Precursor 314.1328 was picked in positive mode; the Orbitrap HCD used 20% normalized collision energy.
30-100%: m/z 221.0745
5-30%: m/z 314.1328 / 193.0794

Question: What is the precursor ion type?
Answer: [M+H]+
Question: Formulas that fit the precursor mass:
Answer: C12H22F2NO4P (+0.2 ppm), C13H22ClF2NO3 (-0.3 ppm), C14H20FN3O2S (-1.6 ppm), C17H19N3OS (+2.0 ppm), C16H24ClNOS (-3.8 ppm); 15 CHNOPSFCl formulas within 5 ppm
Question: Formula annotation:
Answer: C17H19N3OS
Question: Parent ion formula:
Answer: C17H20N3OS+
Question: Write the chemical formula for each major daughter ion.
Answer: 221.0745 C11H13N2OS+; 193.0794 C10H13N2S+
Question: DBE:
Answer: 10
Question: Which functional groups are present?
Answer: amide; thioether; benzene ring; pyrimidine
Question: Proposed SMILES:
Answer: Cc1nc(SCC(=O)Nc2ccccc2)nc2c1CCCC2
Question: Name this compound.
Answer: 2-[(4-methyl-5,6,7,8-tetrahydroquinazolin-2-yl)sulfanyl]-N-phenylacetamide
